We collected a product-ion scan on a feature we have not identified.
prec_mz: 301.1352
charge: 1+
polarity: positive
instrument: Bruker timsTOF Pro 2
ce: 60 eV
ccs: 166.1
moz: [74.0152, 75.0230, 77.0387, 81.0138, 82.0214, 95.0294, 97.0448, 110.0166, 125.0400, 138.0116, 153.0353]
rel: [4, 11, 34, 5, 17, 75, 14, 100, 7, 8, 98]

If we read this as [M+H]+, the neutral should be 301.1352 - 1.0073 = 300.1279 Da.
Taking C17H17FN2O2 from the 36 candidates at 10 ppm (+1.7 ppm error, RDBE 10).
Consistent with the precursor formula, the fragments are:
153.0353 C8H6FO2+, loss of C9H12N2
138.0116 C7H3FO2+, loss of C10H15N2
125.0400 C7H6FO+, loss of C10H12N2O
110.0166 C6H3FO+, loss of C11H15N2O
97.0448 C6H6F+, loss of C11H12N2O2
95.0294 C6H4F+, loss of C11H14N2O2
82.0214 C5H3F+, loss of C12H15N2O2
77.0387 C6H5+, loss of C11H13FN2O2; phenyl
75.0230 C6H3+, loss of C11H15FN2O2
Substructure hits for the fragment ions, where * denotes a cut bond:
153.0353 *C(=O)c1ccc(OC)cc1F
138.0116 *Oc1ccc(C(*)=O)c(F)c1
125.0400 *c1ccc(OC)cc1F
110.0166 *Oc1ccc(*)c(F)c1
Taken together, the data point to N-cyclopropyl-2-fluoro-4-methoxy-N-[(pyridin-2-yl)methyl]benzamide (C17H17FN2O2; c1(OC)ccc(C(=O)N(Cc2ccccn2)C2CC2)c(F)c1).
